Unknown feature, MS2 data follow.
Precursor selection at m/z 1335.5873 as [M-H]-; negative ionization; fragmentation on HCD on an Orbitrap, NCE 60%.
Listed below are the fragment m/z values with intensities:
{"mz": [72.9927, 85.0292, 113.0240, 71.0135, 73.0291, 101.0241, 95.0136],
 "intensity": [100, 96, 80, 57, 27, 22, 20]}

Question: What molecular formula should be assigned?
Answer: C62H96O31
Question: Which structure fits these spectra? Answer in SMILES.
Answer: CC(=O)OC1C(C)OC(OC(=O)C23CCC(C)(C)CC2C2=CCC4C5(C)CC(O)C(OC6OC(C(=O)O)C(O)C(O)C6O)C(C)(C(=O)O)C5CCC4(C)C2(C)CC3)C(OC2OC(C)C(O)C(OC3OC(CO)C(O)C(O)C3O)C2O)C1OC1OC(CO)C(O)C(O)C1O
Question: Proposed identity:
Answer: Herniariasaponin 3
Question: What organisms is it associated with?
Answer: Herniaria glabra
